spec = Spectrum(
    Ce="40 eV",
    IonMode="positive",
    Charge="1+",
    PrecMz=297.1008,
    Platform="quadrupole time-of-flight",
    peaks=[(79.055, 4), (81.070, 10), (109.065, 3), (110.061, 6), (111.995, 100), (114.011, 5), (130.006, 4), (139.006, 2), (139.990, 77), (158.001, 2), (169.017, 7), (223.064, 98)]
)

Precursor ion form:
[M+H]+
Proposed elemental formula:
C14H17ClN2O3
Fragment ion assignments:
223.064 C11H12ClN2O+; 139.990 C6H3ClNO+; 111.995 C5H3ClN+
Which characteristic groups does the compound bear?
ester, amide, methoxy, pyridine, piperidine, aryl chloride
Structure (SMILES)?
COC(=O)CC1CCCCN1C(=O)c1cc(Cl)ccn1
